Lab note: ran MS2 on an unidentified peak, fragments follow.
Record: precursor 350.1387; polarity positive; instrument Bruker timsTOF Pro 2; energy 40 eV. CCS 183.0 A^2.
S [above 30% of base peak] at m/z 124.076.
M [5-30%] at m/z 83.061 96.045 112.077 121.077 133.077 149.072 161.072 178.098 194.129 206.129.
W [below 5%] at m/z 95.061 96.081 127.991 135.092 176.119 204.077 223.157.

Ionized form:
[M+H]+
Formula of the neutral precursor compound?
C16H20ClN5O2
Connectivity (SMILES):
CCN1C(=O)CC(CNC(=O)c2cc(Cl)c[nH]2)C1c1nccn1C
